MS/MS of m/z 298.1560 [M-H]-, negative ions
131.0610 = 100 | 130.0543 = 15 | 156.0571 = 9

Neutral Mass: 299.1634
Formula: C17H21N3O2
Precursor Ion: C17H20N3O2-
Fragments: 156.0571 C9H6N3-; 131.0610 C8H7N2-; 130.0543 C8H6N2-
Smiles: Cc1cc(C(=O)N2CCC(O)C23CCCC3)c2n[nH]cc2c1
Instrument: Bruker timsTOF Pro 2
Collision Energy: 60 eV
Ccs: 183.4
